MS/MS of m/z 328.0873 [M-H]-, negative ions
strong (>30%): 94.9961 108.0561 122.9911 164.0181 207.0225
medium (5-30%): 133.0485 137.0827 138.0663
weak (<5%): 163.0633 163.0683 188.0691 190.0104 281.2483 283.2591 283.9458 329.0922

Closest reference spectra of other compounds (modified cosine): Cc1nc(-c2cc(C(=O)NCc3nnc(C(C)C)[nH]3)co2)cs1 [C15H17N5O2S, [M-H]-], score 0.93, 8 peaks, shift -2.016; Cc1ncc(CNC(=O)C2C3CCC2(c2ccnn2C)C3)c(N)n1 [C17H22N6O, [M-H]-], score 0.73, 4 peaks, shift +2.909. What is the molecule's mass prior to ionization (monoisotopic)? 329.0946. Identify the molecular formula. C15H15N5O2S. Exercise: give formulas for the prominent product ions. 207.0225 C9H7N2O2S-; 164.0181 C8H6NOS-; 137.0827 C6H9N4-; 108.0561 C5H6N3-. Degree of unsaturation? 11. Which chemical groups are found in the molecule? amide, furan, thiazole. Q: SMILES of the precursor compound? Cc1nc(-c2cc(C(=O)NCc3nc(C4CC4)n[nH]3)co2)cs1. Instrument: Bruker timsTOF Pro 2. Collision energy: 40 eV. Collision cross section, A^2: 191.3.
